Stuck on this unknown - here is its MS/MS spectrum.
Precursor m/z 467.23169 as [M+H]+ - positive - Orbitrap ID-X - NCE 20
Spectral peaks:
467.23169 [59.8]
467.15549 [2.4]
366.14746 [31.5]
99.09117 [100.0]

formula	C22H34N4O5S
smiles	CCC(C)NC(=O)CN1CCN(C(=O)c2ccc(S(=O)(=O)NCC3CCCO3)cc2)CC1
